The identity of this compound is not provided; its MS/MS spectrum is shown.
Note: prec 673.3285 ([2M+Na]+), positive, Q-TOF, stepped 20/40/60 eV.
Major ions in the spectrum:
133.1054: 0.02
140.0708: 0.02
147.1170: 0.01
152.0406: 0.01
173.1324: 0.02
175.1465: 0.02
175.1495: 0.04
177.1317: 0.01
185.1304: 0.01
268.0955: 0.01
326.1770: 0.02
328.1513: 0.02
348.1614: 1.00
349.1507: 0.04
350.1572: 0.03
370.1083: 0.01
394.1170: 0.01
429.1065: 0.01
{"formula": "C17H27NO3S", "smiles": "CC(C)c1ccc(C(NC(=O)C(C)S(C)(=O)=O)C(C)C)cc1"}
